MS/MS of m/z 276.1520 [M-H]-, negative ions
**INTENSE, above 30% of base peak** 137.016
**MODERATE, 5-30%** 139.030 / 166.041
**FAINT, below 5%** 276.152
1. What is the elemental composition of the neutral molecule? C15H20FN3O
2. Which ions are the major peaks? 137.016 C6H2FN2O-
3. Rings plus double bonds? 7
4. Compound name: 3-cyclohexyl-N-(6-fluoropyridin-3-yl)azetidine-1-carboxamide
5. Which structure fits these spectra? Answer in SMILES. O=C(Nc1ccc(F)nc1)N1CC(C2CCCCC2)C1
6. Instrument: Bruker timsTOF Pro 2
7. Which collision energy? 40 eV
8. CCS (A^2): 181.6
